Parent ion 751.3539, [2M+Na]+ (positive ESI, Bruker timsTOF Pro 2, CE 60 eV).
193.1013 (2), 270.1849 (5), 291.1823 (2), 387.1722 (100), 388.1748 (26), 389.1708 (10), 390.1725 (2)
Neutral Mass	364.1821
Formula	C19H28N2O3S
Fragments	270.1849 C18H24NO+
Smiles	CS(=O)(=O)NCC1CCCCN1C(=O)Cc1ccc2c(c1)CCCC2
Name	N-({1-[2-(5,6,7,8-tetrahydronaphthalen-2-yl)acetyl]piperidin-2-yl}methyl)methanesulfonamide
